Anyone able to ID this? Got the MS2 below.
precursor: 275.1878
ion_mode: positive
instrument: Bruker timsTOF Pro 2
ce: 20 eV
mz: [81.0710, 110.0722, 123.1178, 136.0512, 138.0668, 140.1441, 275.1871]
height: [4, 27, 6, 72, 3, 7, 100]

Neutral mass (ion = [M+H]+): 275.1878 - 1.0073 = 274.1805 Da.
With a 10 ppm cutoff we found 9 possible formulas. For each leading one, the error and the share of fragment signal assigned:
C12H23FN4O2 +0.1 ppm, 34%
C15H22N4O +4.2 ppm, 97%
C12H26N4OS -8.1 ppm, 34%
Formula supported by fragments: C15H22N4O, +4.2 ppm, RDBE 7.
Assign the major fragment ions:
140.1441 C9H18N+, loss of C6H5N3O
136.0512 C6H6N3O+, loss of C9H17N
123.1178 C9H15+, loss of C6H8N4O
110.0722 C5H8N3+, loss of C10H15NO
81.0710 C6H9+, loss of C9H14N4O
Each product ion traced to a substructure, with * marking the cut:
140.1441 *NC1CCCC(C2CC2)C1
136.0512 *C(=O)Nc1cnc(C)nc1
123.1178 *C1CCCC(C2CC2)C1
110.0722 *Nc1cnc(C)nc1
With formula C15H22N4O, the structure that explains the spectrum is Cc1ncc(NC(=O)NC2CCCC(C3CC3)C2)cn1.
